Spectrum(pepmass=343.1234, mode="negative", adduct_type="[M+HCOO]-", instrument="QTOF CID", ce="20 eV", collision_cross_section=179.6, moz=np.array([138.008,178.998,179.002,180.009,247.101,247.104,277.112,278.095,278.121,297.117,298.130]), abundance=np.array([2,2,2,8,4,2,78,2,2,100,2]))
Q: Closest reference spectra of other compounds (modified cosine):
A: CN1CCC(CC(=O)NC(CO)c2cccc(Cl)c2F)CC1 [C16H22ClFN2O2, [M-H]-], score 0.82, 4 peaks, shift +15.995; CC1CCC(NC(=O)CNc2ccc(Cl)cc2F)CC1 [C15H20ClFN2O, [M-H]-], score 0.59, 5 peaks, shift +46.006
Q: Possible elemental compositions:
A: C12H23FO5S (+0.6 ppm), C15H20ClFN2O (+1.3 ppm), C13H16F2N4O2 (+3.6 ppm), C11H22O9 (-4.0 ppm), C8H17ClF2N8 (+6.4 ppm); 31 CHNOPSFCl formulas within 10 ppm
Q: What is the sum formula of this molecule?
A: C15H20ClFN2O
Q: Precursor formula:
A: C16H21ClFN2O3-
Q: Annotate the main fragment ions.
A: 297.117 C15H19ClFN2O-; 277.112 C15H18ClN2O-; 247.101 C14H16ClN2-
Q: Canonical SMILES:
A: CC1CCCCC1NC(=O)CNc1ccc(Cl)cc1F
